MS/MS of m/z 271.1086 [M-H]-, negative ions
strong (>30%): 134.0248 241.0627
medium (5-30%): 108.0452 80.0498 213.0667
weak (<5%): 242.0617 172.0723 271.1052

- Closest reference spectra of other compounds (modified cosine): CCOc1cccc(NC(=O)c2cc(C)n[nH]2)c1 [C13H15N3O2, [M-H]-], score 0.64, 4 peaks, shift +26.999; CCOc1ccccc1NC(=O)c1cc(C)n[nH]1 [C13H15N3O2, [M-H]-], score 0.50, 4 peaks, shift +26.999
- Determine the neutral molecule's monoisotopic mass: 272.1161
- Which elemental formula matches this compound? C15H16N2O3
- Which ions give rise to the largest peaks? 241.0627 C13H9N2O3-; 213.0667 C12H9N2O2-; 134.0248 C7H4NO2-; 108.0452 C6H6NO-; 80.0498 C5H6N-
- Please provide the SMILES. CCOc1cccc(NC(=O)c2ccn(C)c(=O)c2)c1
- Which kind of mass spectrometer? Bruker timsTOF Pro 2
- Which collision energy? 40 eV
- CCS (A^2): 170.8
